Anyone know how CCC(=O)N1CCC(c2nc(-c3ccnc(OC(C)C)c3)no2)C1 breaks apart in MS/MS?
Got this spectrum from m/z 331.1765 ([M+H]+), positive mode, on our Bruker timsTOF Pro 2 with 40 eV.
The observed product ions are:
w, 0-5% | 149.0712 / 190.0618
m, 5-30% | 70.0660 / 98.0609 / 137.0435 / 176.0824 / 177.0676 / 204.0774
s, 30-100% | 136.0511 / 233.1040
